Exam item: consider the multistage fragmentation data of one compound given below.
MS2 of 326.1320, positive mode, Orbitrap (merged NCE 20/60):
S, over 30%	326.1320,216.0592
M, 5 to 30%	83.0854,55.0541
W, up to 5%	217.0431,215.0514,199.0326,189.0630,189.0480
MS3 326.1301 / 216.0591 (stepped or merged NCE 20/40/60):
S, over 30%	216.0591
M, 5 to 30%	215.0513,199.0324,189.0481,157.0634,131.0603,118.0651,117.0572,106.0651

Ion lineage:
C18H20N3OS+, minus C7H10O gives C11H10N3S+
- which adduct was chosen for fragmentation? [M+H]+
- From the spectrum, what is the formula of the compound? C18H19N3OS
- Structure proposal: C1(C(=O)Nc2ccc(-c3cn4ccsc4n3)cc2)CCCCC1
